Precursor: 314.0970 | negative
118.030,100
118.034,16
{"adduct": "[M-H]-", "formula": "C16H17N3O2S", "fragments": "118.030 C7H4NO-", "groups": "amide; nitrile; benzene ring; thiazole", "name": "2-(2-cyanophenoxy)-N-[1-(2-ethyl-1,3-thiazol-4-yl)ethyl]acetamide", "smiles": "CCc1nc(C(C)NC(=O)COc2ccccc2C#N)cs1", "instrument": "Bruker timsTOF Pro 2", "collision_energy": "60 eV", "ccs": "179.3"}
